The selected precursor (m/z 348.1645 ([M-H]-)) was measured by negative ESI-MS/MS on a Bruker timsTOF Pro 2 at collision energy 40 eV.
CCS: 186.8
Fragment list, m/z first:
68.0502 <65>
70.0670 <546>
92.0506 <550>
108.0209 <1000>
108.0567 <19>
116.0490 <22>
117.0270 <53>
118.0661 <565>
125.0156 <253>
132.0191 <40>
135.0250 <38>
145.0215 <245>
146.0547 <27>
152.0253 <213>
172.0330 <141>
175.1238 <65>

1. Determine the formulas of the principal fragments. 175.1238 C11H15N2-; 172.0330 C6H4F2N3O-; 132.0191 C6H2N3O-; 118.0661 C8H8N-; 108.0209 C4H2N3O-; 92.0506 C6H6N-; 70.0670 C4H8N-; 68.0502 C4H6N-
2. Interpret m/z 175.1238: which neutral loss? C6H5F2N3O
3. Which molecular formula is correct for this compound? C17H21F2N5O
4. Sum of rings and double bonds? 9
5. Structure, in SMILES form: O=C(Nc1cnn(CC(F)F)c1)N1CCCN(c2ccccc2)CC1
